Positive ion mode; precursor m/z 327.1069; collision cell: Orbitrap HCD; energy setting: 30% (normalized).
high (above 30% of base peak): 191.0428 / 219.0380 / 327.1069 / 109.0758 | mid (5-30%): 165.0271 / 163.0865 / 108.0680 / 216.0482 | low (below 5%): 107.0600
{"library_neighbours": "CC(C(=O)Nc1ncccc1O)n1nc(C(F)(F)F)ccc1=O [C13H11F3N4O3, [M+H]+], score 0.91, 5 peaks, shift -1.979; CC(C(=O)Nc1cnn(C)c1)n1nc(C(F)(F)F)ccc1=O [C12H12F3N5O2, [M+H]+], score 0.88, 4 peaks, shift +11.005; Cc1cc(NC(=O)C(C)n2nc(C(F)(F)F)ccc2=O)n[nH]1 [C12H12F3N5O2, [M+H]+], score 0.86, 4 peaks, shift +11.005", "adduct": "[M+H]+", "neutral_mass": "326.0991", "candidate_formulas": "C13H20F2O5S (-1.0 ppm), C9H19N4O7P (+1.5 ppm), C14H13F3N4O2 (+1.7 ppm), C11H14F4N4O3 (-1.8 ppm), C12H18N6OS2 (+3.9 ppm); 30 CHNOPSFCl formulas within 5 ppm", "formula": "C14H13F3N4O2", "fragments": "191.0428 C7H6F3N2O+; 165.0271 C5H4F3N2O+; 163.0865 C9H11N2O+; 109.0758 C6H9N2+; 108.0680 C6H8N2+; 107.0600 C6H7N2+", "groups": "amide, pyridine, trifluoromethyl", "smiles": "CC(C(=O)NCc1ccncc1)n1nc(C(F)(F)F)ccc1=O"}
